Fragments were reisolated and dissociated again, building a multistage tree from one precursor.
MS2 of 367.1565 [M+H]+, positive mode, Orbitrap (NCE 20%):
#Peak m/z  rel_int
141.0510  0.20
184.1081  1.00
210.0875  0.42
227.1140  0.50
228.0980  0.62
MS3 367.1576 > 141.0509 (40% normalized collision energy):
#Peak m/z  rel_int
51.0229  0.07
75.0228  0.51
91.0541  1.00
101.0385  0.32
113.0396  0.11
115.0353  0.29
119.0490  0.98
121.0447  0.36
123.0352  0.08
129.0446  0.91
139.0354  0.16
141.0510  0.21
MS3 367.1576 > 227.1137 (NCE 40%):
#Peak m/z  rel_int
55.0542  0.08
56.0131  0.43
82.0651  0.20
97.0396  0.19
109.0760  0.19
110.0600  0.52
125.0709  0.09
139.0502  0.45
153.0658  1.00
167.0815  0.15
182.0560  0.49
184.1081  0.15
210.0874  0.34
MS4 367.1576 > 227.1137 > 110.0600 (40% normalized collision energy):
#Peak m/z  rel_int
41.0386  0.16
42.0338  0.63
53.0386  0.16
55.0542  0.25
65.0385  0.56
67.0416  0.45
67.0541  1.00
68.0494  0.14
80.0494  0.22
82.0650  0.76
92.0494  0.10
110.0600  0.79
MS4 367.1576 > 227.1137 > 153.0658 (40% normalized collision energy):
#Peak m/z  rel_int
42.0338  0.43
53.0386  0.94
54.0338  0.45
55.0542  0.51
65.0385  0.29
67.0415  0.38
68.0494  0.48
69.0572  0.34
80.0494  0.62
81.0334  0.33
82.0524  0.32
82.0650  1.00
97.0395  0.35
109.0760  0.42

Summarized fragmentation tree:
C17H21F2N4O3+ -(C9H14N4O3)-> C8H7F2+
C17H21F2N4O3+ -(C8H6F2)-> C9H15N4O3+ -(C3H7N3O2)-> C6H8NO+
C17H21F2N4O3+ -(C8H6F2)-> C9H15N4O3+ -(C2H6N2O)-> C7H9N2O2+
Question: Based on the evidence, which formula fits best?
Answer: C17H20F2N4O3
Question: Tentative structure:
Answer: CC(NC(=O)N1CCC2(CC1)NC(=O)N(C)C2=O)c1cccc(F)c1F
